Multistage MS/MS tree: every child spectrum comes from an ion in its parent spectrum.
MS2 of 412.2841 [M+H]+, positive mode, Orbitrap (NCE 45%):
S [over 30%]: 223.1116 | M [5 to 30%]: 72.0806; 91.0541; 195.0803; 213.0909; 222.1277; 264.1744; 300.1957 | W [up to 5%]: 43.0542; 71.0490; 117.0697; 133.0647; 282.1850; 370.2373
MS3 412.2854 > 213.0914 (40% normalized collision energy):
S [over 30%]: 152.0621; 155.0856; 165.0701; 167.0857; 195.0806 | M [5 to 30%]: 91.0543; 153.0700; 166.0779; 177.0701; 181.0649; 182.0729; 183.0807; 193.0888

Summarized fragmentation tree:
C26H38NO3+ -(C12H25NO)-> C14H13O2+
{"formula": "C26H37NO3", "name": "Fesoterodine", "smiles": "CC(C)C(=O)Oc1ccc(CO)cc1C(CCN(C(C)C)C(C)C)c1ccccc1"}
